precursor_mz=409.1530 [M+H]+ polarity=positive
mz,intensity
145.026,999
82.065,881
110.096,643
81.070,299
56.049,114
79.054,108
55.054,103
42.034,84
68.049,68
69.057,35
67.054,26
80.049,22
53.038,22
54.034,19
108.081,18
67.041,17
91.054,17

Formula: C21H20F4N2O2
Precursor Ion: C21H21F4N2O2+
Name: Tarafenacin
Smiles: O=C(OC1CN2CCC1CC2)N(Cc1cc(F)c(F)c(F)c1)c1cccc(F)c1
Instrument: Orbitrap ID-X
Collision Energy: NCE 60
